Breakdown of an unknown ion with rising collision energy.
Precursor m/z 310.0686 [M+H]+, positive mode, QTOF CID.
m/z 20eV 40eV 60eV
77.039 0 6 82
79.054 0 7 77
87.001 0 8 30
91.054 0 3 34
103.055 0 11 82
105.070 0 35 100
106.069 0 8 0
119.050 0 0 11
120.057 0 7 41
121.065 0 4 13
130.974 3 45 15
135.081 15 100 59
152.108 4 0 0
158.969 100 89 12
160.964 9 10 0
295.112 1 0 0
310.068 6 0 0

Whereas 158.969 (C4H3N2OS2+) is the most intense fragment under gentle conditions, 105.070 (C8H9+) prevails under harsh ones.
FRAGMENTS	158.969 C4H3N2OS2+; 135.081 C9H11O+; 130.974 C3H3N2S2+; 121.065 C8H9O+; 119.050 C8H7O+; 105.070 C8H9+; 103.055 C8H7+; 91.054 C7H7+
FORMULA	C13H15N3O2S2
SMILES	COc1ccc(CCNC(=O)CSc2nncs2)cc1
